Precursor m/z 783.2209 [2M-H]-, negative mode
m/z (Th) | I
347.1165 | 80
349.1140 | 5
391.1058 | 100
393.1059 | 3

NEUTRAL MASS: 392.1139
FORMULA: C19H21ClN2O5
GROUPS: carboxylic acid; amide; methoxy; benzene ring; aryl chloride
SMILES: COc1cc2c(cc1OC)C(CC(=O)O)N(C(=O)c1cc(Cl)cn1C)CC2
INSTRUMENT: Bruker timsTOF Pro 2
COLLISION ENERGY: 40 eV
CCS: 265.4
